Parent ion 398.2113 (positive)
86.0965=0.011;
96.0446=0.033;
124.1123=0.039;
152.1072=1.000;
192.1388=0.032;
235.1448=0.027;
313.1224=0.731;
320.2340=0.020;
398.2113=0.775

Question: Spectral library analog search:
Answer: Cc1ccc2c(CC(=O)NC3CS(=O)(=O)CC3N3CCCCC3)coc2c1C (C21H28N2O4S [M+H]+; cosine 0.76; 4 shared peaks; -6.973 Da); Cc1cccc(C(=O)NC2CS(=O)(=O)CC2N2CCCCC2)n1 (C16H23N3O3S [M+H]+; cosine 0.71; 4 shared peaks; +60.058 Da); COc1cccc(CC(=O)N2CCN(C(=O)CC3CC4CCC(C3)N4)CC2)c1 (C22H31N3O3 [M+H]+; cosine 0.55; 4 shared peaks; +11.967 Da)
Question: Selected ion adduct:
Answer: [M+H]+
Question: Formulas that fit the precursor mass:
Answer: C19H37ClFNS2 (+0.1 ppm), C27H27NO2 (-0.4 ppm), C19H31N3O4S (+1.2 ppm), C18H33ClFNO5 (+2.3 ppm), C22H27F4NO (+2.9 ppm); 33 CHNOPSFCl formulas within 5 ppm
Question: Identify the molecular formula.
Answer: C19H31N3O4S
Question: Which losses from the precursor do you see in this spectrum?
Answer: C5H11N (piperidine) to 313.1224
Question: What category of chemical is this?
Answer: Pyrrolidines / N-acylpyrrolidines
Question: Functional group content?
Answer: amide, lactam, tertiary amine, sulfonamide, piperidine, pyrrolidine
Question: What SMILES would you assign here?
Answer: CC(C)C1C(=O)N(S(C)(=O)=O)C2CCN(C(=O)C=CCN3CCCCC3)C12
Question: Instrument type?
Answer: Orbitrap ID-X
Question: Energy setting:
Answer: 20% (normalized)
